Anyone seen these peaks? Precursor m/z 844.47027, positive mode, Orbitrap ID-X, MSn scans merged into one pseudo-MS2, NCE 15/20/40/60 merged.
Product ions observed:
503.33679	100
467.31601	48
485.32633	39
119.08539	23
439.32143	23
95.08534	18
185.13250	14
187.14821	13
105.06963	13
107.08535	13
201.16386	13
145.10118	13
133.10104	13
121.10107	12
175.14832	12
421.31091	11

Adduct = [M+NH4]+
Neutral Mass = 826.4351
Precursor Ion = C42H70NO16+
Fragments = 503.33679 C30H47O6+, 485.32633 C30H45O5+, 467.31601 C30H43O4+, 439.32143 C29H43O3+, 187.14821 C14H19+, 185.13250 C14H17+, 119.08539 C9H11+, 95.08534 C7H11+
Formula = C42H66O16
Rdbe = 10
Class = Triterpenoids
Groups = carboxylic acid, ester, alcohol, glycoside
Smiles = OC1C(CO)OC(OCC2OC(OC(=O)C34CCC(C)(C)C(O)C3C3=CCC5C6(C)CCC(O)C(C)(C(=O)O)C6CCC5(C)C3(C)CC4)C(O)C(O)C2O)C(O)C1O
